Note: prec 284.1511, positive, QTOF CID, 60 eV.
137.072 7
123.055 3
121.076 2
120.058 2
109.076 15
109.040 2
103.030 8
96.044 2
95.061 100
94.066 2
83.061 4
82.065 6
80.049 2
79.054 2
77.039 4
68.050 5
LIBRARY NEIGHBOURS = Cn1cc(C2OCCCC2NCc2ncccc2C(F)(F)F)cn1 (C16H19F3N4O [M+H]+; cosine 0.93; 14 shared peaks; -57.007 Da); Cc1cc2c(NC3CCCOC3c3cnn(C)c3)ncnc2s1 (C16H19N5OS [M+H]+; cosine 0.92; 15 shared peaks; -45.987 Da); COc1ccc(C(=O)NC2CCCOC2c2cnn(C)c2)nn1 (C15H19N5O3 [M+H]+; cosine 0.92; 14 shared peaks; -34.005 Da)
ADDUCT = [M+H]+
CANDIDATE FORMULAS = C15H17N5O (+1.8 ppm), C12H18FN5O2 (-2.2 ppm), C13H22N3O2P (-4.0 ppm), C10H17F4N5 (+6.4 ppm), C14H21NO5 (+6.5 ppm); 16 CHNOPSFCl formulas within 10 ppm
FORMULA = C15H17N5O
FRAGMENTS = 137.072 C7H9N2O+; 109.076 C6H9N2+; 103.030 C6H3N2+; 95.061 C5H7N2+; 82.065 C5H8N+
GROUPS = nitrile; pyridine; pyrazole
SMILES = Cn1cc(C2OCCCC2Nc2ccc(C#N)cn2)cn1
NAME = 6-{[(2R,3S)-2-(1-methyl-1H-pyrazol-4-yl)oxan-3-yl]amino}pyridine-3-carbonitrile
